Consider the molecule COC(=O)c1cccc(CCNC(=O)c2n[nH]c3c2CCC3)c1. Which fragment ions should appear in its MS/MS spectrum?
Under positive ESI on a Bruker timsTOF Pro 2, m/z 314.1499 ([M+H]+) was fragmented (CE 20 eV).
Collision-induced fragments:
mz = [133.0406, 135.0561, 282.1242, 314.1503]
i = [15, 14, 100, 10]
